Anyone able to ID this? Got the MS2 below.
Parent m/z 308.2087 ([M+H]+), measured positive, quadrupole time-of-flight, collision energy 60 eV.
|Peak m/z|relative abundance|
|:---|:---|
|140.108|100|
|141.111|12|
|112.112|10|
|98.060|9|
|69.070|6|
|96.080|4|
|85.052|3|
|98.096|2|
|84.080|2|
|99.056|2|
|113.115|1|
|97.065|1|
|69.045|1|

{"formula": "C15H25N5O2", "smiles": "CC(Cn1ccnc1)NC(=O)NCCN1CCCCCC1=O"}
